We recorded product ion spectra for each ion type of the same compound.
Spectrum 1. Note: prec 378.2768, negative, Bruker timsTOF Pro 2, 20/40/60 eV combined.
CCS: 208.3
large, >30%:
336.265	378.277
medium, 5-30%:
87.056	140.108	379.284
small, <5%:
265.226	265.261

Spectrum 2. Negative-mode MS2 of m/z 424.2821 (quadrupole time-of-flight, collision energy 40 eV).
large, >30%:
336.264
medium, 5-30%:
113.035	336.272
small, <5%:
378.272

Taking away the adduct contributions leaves 379.2841 from 378.2768 as [M-H]-, 379.2839 from 424.2821 as [M+HCOO]-.
Q: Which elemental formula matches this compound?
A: C21H37N3O3
Q: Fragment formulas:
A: from the [M-H]- precursor, 336.265 C19H34N3O2-, 265.226 C16H29N2O-, 140.108 C8H14NO-, 87.056 C3H7N2O-
Q: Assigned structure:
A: CC(=O)N(C)CC(=O)NCC1CCC(CNC(=O)C2CCC(C)CC2)CC1
